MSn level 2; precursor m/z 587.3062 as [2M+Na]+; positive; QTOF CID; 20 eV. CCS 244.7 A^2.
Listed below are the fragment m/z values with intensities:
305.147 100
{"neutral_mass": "282.1580", "formula": "C14H22N2O4", "precursor_ion": "C28H44N4NaO8+"}
